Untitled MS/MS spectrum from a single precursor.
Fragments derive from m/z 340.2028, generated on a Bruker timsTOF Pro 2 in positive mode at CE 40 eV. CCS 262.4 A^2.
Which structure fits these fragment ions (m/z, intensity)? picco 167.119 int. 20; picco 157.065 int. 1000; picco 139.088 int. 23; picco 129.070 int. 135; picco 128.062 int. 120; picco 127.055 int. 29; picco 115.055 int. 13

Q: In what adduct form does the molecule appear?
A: [M+H]+
Q: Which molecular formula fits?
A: C20H25N3O2
Q: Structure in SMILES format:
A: O=C(NC(c1ccccc1)c1ccco1)N1CCC(N2CCCC2)C1
